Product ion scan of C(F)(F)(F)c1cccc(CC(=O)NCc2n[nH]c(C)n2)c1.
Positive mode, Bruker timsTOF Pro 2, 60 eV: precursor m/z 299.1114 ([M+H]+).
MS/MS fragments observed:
Peak: 83.030 / 5
Peak: 84.056 / 8 <C3H6N3+>
Peak: 89.040 / 2
Peak: 96.056 / 79 <C4H6N3+>
Peak: 99.023 / 5 <C8H3+>
Peak: 109.045 / 84 <C7H6F+>
Peak: 113.082 / 3 <C4H9N4+>
Peak: 119.029 / 18 <C8H4F+>
Peak: 139.036 / 12 <C8H5F2+>
Peak: 147.035 / 3
Peak: 159.042 / 100 <C8H6F3+>
Collision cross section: 165.7
